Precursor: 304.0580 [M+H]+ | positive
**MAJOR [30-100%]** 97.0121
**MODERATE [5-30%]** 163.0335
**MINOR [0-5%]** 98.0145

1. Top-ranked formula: C14H13N3OS2
2. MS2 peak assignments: 163.0335 C8H7N2S+, 97.0121 C5H5S+
3. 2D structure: O=C(Cn1ccc(-c2ccsc2)n1)NCc1cccs1
4. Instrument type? Bruker timsTOF Pro 2
5. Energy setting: 40 eV
6. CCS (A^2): 173.2
